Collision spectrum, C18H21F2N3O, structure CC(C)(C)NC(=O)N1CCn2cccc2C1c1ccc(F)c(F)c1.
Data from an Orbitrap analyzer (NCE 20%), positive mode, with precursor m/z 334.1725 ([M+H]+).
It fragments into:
87.0550 = 6 C3H7N2O+, 143.1177 = 10 C7H15N2O+, 218.0779 = 7 C13H10F2N+, 235.1043 = 100 C13H13F2N2+
